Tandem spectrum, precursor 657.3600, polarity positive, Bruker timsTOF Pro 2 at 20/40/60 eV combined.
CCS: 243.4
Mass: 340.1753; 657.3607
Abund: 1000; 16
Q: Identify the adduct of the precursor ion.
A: [2M+Na]+
Q: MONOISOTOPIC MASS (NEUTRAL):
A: 317.1852
Q: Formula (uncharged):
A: C16H23N5O2
